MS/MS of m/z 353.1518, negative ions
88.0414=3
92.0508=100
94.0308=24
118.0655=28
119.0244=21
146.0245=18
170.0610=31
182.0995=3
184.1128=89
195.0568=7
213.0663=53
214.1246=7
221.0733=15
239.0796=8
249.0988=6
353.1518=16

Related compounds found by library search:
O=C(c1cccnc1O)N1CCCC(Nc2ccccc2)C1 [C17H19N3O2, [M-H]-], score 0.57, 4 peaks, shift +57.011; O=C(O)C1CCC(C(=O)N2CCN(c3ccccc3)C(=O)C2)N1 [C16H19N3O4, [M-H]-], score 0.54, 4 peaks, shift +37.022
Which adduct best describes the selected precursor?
[M-H]-
Formula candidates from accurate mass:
C16H29F2O2PS (-0.9 ppm), C20H22N2O4 (+3.2 ppm), C14H23N6O3P (+6.1 ppm), C10H26N8O2S2 (-8.3 ppm); 64 CHNOPSFCl formulas within 10 ppm
Which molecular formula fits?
C20H22N2O4
Exam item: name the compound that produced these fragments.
N-[(1R,3R)-3-hydroxy-7-oxaspiro[3.5]nonan-1-yl]-4-phenoxypyridine-3-carboxamide
Connectivity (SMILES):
O=C(NC1CC(O)C12CCOCC2)c1cnccc1Oc1ccccc1
Instrument:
Bruker timsTOF Pro 2
Energy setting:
40 eV
CCS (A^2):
181.3
